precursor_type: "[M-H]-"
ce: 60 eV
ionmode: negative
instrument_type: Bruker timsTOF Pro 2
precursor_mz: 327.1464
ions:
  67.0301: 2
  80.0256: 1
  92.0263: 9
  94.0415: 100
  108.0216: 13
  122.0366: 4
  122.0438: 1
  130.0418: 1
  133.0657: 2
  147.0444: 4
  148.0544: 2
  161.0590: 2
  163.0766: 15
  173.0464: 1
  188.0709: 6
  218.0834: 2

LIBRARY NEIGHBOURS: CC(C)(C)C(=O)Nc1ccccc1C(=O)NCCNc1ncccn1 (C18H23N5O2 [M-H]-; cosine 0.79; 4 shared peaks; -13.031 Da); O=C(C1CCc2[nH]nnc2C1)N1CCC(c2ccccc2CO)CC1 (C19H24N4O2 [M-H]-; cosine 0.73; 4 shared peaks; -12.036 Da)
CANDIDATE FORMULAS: C17H20N4O3 (+0.4 ppm), C14H21FN4O4 (-3.1 ppm), C15H27F3S2 (+9.3 ppm); 44 CHNOPSFCl formulas within 10 ppm
FORMULA: C17H20N4O3
FRAGMENTS: 188.0709 C11H10NO2-, 163.0766 C10H11O2-, 147.0444 C9H7O2-, 94.0415 C4H4N3-, 92.0263 C4H2N3-
NAME: 7-hydroxy-2,2-dimethyl-N-{2-[(pyrimidin-2-yl)amino]ethyl}-2,3-dihydro-1-benzofuran-6-carboxamide
SMILES: CC1(C)Cc2ccc(C(=O)NCCNc3ncccn3)c(O)c2O1
